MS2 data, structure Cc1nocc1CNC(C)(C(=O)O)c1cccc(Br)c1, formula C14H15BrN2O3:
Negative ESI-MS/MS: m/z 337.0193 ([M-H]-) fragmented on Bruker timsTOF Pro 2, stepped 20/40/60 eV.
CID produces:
> {78.9179, 100}
> {96.0445, 12}
> {154.9495, 11}
> {195.9754, 6}
